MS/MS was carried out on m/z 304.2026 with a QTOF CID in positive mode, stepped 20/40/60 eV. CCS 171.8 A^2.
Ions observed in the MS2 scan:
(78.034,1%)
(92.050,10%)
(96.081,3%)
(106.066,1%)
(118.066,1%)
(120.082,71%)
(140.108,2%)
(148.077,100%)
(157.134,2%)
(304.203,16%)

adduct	[M+H]+
formula	C17H25N3O2
smiles	N1(C(=O)CCCc2ccccn2)CCCC(CCC(N)=O)C1
name	3-{1-[4-(pyridin-2-yl)butanoyl]piperidin-3-yl}propanamide
